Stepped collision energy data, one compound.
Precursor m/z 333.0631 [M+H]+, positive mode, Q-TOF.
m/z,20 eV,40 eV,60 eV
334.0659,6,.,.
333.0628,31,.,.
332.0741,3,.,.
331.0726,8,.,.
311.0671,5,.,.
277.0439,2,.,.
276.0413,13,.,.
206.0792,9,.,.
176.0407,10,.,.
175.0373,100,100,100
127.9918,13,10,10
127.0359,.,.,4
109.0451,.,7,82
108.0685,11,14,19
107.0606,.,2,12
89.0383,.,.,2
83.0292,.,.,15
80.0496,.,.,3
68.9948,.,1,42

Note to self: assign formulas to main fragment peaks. 175.0373 C8H6F3O+; 127.9918 C3H2N3OS+; 68.9948 CF3+. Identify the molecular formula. C12H11F3N4O2S. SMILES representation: CN(Cc1ccc(OC(F)(F)F)cc1)C(=O)Nc1nncs1. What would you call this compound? 1-methyl-3-(1,3,4-thiadiazol-2-yl)-1-{[4-(trifluoromethoxy)phenyl]methyl}urea.
